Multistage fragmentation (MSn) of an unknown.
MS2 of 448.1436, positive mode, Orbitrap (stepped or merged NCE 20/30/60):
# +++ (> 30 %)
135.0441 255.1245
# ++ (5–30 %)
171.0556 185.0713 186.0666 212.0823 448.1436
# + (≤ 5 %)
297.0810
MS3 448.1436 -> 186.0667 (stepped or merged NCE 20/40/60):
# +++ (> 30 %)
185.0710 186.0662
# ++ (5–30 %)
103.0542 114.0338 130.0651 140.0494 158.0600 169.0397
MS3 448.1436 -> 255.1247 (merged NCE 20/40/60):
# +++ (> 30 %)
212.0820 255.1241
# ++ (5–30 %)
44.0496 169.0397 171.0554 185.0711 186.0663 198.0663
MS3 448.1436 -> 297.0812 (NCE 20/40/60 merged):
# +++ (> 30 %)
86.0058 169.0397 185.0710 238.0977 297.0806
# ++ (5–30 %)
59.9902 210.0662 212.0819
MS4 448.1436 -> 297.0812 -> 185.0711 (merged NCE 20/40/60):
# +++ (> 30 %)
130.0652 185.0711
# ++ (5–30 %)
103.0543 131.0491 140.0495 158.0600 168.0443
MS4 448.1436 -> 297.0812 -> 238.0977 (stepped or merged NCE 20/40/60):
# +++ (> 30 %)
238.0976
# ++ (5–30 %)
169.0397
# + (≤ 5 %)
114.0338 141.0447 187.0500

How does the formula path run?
C23H22N5O3S+ -(C13H14N2O2S)-> C10H8N3O+
C23H22N5O3S+ -(C9H7NO2S)-> C14H15N4O+
C23H22N5O3S+ -(C8H9NO2)-> C15H13N4OS+ -(CHNS)-> C14H12N3O+
adduct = [M+H]+
formula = C23H21N5O3S
smiles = S=C(NCc1ccc2c(c1)OCO2)N1CCN(c2ncnc3c2oc2ccccc23)CC1
name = Amuvatinib
